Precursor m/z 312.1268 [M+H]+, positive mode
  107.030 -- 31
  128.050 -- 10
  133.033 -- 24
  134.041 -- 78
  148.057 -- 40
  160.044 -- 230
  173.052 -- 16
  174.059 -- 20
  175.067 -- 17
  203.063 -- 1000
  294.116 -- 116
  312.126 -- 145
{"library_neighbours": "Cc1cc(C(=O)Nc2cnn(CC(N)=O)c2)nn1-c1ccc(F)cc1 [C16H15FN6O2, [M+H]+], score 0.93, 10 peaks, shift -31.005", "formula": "C16H14FN5O", "fragments": "294.116 C16H13FN5+, 203.063 C11H8FN2O+, 160.044 C9H5FN2+", "smiles": "Cc1cc(C(=O)NCc2cnccn2)nn1-c1ccc(F)cc1", "instrument": "Bruker timsTOF Pro 2", "collision_energy": "20/40/60 eV combined", "ccs": "174.7"}
